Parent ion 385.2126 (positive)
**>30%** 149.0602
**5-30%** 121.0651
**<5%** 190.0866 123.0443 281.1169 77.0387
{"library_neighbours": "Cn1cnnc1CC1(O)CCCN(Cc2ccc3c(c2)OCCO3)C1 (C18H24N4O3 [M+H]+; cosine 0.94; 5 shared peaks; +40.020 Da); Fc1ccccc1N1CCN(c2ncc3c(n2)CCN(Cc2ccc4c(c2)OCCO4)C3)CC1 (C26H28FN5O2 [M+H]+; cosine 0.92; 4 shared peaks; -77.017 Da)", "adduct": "[M+H]+", "formula": "C22H28N2O4", "fragments": "149.0602 C9H9O2+; 121.0651 C8H9O+", "groups": "methoxy, secondary amine, tertiary amine, benzene ring, morpholine", "smiles": "COc1ccc(C(CNCc2ccc3c(c2)OCCO3)N2CCOCC2)cc1", "instrument": "Bruker timsTOF Pro 2", "collision_energy": "40 eV", "ccs": "189.9"}
